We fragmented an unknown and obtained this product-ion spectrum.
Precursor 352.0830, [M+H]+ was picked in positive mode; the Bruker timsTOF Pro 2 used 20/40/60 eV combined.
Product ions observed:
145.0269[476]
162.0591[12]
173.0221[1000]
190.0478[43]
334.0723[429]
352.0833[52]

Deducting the [M+H]+ adduct from the precursor gives 352.0830 - 1.0073 = 351.0757 Da.
Mass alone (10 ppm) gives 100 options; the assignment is C14H16F3NO4S, error +1.5 ppm, RDBE 6.
How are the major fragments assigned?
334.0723 C14H15F3NO3S+, loss of water (H2O)
190.0478 C8H7F3NO+, loss of C6H10O3S
145.0269 C7H4F3+, loss of C7H13NO4S
Fragments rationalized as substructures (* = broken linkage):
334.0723 *C1(CNC(=O)c2cccc(C(F)(F)F)c2)CCS(=O)(=O)CC1
190.0478 *NC(=O)c1cccc(C(F)(F)F)c1
145.0269 *c1cccc(C(F)(F)F)c1
Structure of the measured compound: N-[(4-hydroxy-1,1-dioxo-1lambda6-thian-4-yl)methyl]-3-(trifluoromethyl)benzamide, C14H16F3NO4S, O=C(NCC1(O)CCS(=O)(=O)CC1)c1cccc(C(F)(F)F)c1.
